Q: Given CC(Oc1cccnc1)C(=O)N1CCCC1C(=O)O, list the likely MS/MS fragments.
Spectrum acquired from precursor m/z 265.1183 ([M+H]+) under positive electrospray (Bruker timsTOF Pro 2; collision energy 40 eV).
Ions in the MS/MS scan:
>30%:
96.045
5-30%:
70.066,142.087
<5%:
68.050,78.034,96.081,114.056,114.091
Ion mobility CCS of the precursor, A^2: 155.8
